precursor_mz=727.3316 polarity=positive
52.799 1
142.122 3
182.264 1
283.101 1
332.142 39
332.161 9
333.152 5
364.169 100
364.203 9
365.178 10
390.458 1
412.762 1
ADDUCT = [2M+H]+
FORMULA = C18H25N3O3S
GROUPS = amide; lactam; methoxy; secondary amine; thioether; benzene ring; piperidine
SMILES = COCC1(CNC(=O)c2ccc3c(c2)NC(=O)CCS3)CCNCC1
INSTRUMENT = Bruker timsTOF Pro 2
COLLISION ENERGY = stepped 20/40/60 eV
CCS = 278.8
